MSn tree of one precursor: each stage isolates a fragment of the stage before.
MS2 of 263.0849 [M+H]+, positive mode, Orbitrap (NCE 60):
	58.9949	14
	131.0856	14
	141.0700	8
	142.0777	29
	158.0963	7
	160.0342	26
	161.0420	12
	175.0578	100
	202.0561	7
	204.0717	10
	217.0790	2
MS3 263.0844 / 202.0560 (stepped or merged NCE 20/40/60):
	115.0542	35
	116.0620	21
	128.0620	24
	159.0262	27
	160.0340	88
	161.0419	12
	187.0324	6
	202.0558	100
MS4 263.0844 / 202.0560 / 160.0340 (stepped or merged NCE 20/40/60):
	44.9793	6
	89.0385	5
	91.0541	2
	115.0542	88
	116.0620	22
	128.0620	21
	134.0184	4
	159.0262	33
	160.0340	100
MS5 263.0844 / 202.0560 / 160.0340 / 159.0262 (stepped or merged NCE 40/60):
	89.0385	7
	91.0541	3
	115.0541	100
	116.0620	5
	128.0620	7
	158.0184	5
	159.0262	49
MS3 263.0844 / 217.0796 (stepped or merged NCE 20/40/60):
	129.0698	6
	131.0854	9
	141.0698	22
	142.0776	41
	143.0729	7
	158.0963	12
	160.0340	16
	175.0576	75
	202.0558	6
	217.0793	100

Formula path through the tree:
C13H15N2O2S+, minus C2H5O2 gives C11H10N2S+, minus CH2N2 gives C10H8S+, minus H gives C10H7S+
C13H15N2O2S+, minus CH2O2 gives C12H13N2S+
Formula: C13H14N2O2S
Smiles: Nc1nc(-c2ccc(C)c(C)c2)c(CC(=O)O)s1
